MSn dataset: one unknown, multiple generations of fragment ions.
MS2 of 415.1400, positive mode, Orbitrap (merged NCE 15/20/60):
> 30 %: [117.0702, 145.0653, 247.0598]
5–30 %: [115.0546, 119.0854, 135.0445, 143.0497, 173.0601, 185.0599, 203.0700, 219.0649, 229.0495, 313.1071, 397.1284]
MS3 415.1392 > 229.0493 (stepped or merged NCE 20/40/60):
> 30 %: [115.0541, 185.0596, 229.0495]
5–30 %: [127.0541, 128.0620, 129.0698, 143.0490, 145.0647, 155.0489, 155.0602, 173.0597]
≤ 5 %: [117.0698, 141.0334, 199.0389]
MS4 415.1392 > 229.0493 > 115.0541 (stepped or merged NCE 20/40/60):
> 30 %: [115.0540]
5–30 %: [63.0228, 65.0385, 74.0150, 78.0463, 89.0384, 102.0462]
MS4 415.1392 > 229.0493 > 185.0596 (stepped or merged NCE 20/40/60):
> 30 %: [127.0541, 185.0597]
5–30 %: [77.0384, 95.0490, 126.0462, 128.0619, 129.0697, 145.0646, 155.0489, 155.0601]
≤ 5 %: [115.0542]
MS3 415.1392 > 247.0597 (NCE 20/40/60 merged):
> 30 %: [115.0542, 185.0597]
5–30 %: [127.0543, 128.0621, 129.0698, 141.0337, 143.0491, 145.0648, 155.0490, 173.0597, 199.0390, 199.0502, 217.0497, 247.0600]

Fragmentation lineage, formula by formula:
C22H23O8+ -(C9H14O4)-> C13H9O4+ -(C4H2O4)-> C9H7+
C22H23O8+ -(C9H14O4)-> C13H9O4+ -(CO2)-> C12H9O2+
C22H23O8+ -(C9H12O3)-> C13H11O5+
State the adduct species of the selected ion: [M+H]+
Neutral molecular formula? C22H22O8
Chemical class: Lignans, neolignans and related compounds > Lignan lactones > Podophyllotoxins
What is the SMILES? COc1cc(C2c3cc4c(cc3C(O)C3COC(=O)C23)OCO4)cc(OC)c1OC
Identified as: podophyllotoxin
